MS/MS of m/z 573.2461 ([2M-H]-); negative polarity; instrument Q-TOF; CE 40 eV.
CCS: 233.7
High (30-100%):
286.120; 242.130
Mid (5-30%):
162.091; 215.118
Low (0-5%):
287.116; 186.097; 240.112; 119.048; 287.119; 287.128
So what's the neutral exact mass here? 287.1270
Provide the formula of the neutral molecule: C15H17N3O3
What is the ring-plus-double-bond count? 9
Elucidated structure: CC(C)c1cccc(C(=O)Nc2cnn(CC(=O)O)c2)c1
What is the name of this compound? 2-{4-[3-(propan-2-yl)benzamido]-1H-pyrazol-1-yl}acetic acid
